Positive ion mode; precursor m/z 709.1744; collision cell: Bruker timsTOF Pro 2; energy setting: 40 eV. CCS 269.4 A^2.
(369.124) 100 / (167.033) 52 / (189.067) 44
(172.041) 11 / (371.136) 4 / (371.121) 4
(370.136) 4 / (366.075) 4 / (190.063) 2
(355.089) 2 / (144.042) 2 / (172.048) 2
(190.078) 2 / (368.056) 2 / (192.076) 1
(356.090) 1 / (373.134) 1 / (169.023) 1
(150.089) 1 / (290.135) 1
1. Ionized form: [2M+H]+
2. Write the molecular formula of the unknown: C19H15FN2O2S
3. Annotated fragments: 167.033 C9H8FS+
4. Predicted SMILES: O=C(NC1CCSc2ccc(F)cc21)c1cc2ccccc2c(=O)[nH]1
